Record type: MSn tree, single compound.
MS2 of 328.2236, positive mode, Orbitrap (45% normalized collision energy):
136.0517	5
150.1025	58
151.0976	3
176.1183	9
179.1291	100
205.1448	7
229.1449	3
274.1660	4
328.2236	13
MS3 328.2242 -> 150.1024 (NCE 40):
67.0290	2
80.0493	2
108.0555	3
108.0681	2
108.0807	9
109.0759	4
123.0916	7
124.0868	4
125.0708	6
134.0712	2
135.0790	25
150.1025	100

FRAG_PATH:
C17H26N7+ -(C9H14N4)-> C8H12N3+
Adduct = [M+H]+
Formula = C17H25N7
Smiles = CCNc1cc(C)nc(N2CCN(c3ncc(CC)cn3)CC2)n1
